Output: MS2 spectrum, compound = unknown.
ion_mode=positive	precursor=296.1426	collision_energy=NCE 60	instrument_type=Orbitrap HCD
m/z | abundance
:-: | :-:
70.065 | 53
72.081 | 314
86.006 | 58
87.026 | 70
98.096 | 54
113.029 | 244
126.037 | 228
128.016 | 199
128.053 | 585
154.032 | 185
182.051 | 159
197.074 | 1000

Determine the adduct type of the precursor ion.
[M+H]+
Major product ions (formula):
197.074 C9H13N2OS+, 128.053 C6H10NS+, 72.081 C4H10N+
If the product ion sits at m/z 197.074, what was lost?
C5H9NO
Hallmark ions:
70.065 = pyrrolinium (proline/pyrrolidine immonium)
Formula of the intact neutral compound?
C14H21N3O2S
What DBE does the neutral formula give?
6
Can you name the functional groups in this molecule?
amide, pyrrolidine, thiazole
Candidate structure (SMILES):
CC(C)c1ncc(C(=O)NC(C)C(=O)N2CCCC2)s1
